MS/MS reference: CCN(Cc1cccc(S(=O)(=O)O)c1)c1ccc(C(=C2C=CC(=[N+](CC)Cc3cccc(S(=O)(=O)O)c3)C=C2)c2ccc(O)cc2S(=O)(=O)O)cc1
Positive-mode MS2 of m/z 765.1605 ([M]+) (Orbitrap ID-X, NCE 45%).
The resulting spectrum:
n|ProductMz|I(rel)
1|134.0606|0.02
2|136.0759|0.13
3|171.0114|1.00
4|208.0762|0.05
5|224.0710|0.04
6|224.1075|0.05
7|239.0946|0.02
8|252.1024|0.15
9|288.0332|0.18
10|292.1010|0.02
11|300.1389|0.34
12|302.0487|0.02
13|304.0642|0.08
14|306.0800|0.53
15|328.1573|0.12
16|343.1807|0.11
17|474.0664|0.07
18|513.1827|0.02
19|514.1927|0.02
20|595.1547|0.02
